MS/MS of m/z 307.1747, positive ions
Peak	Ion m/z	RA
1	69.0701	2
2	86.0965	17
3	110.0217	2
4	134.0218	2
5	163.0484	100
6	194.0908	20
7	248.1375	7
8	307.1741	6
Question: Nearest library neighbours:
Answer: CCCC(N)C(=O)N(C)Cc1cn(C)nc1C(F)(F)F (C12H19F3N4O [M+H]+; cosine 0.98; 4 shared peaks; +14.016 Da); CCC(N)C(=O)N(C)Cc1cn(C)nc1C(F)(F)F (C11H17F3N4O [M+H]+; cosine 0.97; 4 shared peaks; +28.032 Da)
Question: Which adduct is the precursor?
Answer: [M+H]+
Question: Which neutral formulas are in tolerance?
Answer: C13H21F3N4O (+2.2 ppm), C11H26N6S2 (+4.5 ppm), C13H24F2N4S (-5.1 ppm), C13H27ClN4S (+9.6 ppm); 17 CHNOPSFCl formulas within 10 ppm
Question: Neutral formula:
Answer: C13H21F3N4O
Question: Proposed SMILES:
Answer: CCC(C)C(N)C(=O)N(C)Cc1cn(C)nc1C(F)(F)F
Question: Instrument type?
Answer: Bruker timsTOF Pro 2
Question: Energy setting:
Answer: stepped 20/40/60 eV
Question: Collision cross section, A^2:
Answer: 167.3
